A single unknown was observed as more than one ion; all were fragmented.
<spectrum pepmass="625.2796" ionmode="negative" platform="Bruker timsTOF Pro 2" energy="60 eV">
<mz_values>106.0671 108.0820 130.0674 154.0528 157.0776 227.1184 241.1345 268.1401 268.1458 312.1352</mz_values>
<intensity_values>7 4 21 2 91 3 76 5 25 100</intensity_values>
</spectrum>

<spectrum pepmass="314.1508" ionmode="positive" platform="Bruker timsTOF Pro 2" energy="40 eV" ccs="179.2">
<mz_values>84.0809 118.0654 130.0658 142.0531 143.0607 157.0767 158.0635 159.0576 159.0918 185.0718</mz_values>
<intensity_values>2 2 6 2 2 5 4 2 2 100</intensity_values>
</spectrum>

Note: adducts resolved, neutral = 313.1434 from 625.2796 as [2M-H]-, 313.1435 from 314.1508 as [M+H]+.
Question: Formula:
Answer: C17H19N3O3
Question: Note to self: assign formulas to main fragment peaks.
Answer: from the [M+H]+ precursor, 185.0718 C11H9N2O+, 157.0767 C10H9N2+
Question: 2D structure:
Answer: Cc1ccccc1-n1cc(C(=O)NC(C)(C(=O)O)C2CC2)cn1
Question: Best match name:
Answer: 2-cyclopropyl-2-{[1-(2-methylphenyl)-1H-pyrazol-4-yl]formamido}propanoic acid
